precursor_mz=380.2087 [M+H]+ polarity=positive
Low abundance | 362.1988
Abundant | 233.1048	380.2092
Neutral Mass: 379.2008
Formula: C21H25N5O2
Neutral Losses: H2O (water) to 362.1988
Smiles: n1c(-c2cnn(C)c2)oc(C)c1C(=O)N1CCNCC1c1ccc(CC)cc1
Instrument: Bruker timsTOF Pro 2
Collision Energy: 20 eV
Ccs: 202.4
